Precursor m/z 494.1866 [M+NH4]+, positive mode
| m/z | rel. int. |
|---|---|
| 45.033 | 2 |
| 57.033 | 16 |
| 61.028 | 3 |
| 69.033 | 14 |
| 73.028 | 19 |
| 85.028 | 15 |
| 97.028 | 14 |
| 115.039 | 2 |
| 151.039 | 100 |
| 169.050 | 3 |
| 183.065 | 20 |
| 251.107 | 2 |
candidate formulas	C20H28O13 (-0.5 ppm), C17H28N6O6S2 (+3.4 ppm), C15H29ClF4N2O8 (-4.4 ppm); 174 CHNOPSFCl formulas within 5 ppm
formula	C20H28O13
fragments	183.065 C9H11O4+, 151.039 C8H7O3+, 73.028 C3H5O2+
rdbe	7
class	Carbohydrates and carbohydrate conjugates
smiles	COC(=O)c1ccc(OC)cc1OC1OC(COC2OCC(O)C(O)C2O)C(O)C(O)C1O
name	Primeverin
instrument	Orbitrap ID-X
collision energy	60% (normalized)
